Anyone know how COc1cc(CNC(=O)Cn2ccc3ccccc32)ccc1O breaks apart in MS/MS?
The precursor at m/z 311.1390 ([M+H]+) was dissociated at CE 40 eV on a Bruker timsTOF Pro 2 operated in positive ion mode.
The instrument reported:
137.0603:100 122.0370:20 130.0661:13 94.0412:7 95.0608:3 110.0713:3
Ion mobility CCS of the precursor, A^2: 176.3
